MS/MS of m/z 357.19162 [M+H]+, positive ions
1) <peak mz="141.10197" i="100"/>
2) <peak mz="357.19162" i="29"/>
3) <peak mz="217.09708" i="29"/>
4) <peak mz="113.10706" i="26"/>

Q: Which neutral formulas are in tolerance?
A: C19H32O2S2 (-0.1 ppm), C19H24N4O3 (-1.4 ppm), C16H30F2O4S (+3.0 ppm); 26 CHNOPSFCl formulas within 5 ppm
Q: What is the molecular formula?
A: C19H24N4O3
Q: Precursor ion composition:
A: C19H25N4O3+
Q: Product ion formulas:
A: 217.09708 C12H13N2O2+, 141.10197 C7H13N2O+, 113.10706 C6H13N2+
Q: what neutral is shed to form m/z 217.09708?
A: C7H12N2O
Q: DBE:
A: 10
Q: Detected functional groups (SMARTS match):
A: lactam; urea; benzene ring; piperazine
Q: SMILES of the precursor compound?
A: O=C(NC1CCN(Cc2ccccc2)C1=O)N1CCN(C2CC2)C(=O)C1
Q: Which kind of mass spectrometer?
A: Orbitrap ID-X
Q: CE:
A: NCE 15%
